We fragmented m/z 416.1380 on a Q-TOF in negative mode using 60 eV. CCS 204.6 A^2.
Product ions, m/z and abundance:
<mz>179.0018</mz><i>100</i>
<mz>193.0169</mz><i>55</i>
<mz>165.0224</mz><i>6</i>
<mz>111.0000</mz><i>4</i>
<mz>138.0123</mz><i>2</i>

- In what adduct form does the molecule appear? [M+HCOO]-
- Molecule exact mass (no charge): 371.1401
- Composition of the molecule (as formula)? C20H22ClN3O2
- Elemental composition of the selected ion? C21H23ClN3O4-
- Mass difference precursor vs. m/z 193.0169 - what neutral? C12H17NO3
- Functional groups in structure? amide, benzene ring, pyrimidine, aryl chloride
- Molecular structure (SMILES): O=C(Cn1cnc2ccc(Cl)cc2c1=O)NC12CC3CC(CC(C3)C1)C2
